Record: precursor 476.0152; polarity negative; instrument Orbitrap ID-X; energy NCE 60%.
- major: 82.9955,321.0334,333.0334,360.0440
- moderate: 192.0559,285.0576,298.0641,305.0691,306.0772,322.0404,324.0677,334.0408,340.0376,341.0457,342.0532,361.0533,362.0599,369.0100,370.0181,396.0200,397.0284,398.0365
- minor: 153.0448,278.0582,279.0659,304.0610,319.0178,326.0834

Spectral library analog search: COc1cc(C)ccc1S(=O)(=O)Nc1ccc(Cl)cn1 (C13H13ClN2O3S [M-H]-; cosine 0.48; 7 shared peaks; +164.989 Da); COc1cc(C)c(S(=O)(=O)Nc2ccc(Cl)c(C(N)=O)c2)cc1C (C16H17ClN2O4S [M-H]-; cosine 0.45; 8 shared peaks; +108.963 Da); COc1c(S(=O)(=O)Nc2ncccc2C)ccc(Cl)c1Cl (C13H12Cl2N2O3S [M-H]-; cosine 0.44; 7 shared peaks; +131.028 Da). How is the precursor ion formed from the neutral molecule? [M-H]-. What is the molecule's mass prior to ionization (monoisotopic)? 477.0229. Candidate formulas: C20H14Cl2FN5O2S (-0.9 ppm), C21H18Cl2N3O2PS (-2.0 ppm), C15H17Cl2N7O3S2 (+2.8 ppm), C20H11Cl2F2N5O3 (+3.7 ppm), C14H16F4N3O5PS2 (+4.1 ppm); 216 CHNOPSFCl formulas within 5 ppm. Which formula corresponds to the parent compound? C20H14Cl2FN5O2S. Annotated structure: N(c1ccc(F)c(Cl)c1)c1ncnc2ccc(-c3cnc(Cl)c(NS(C)(=O)=O)c3)cc12.
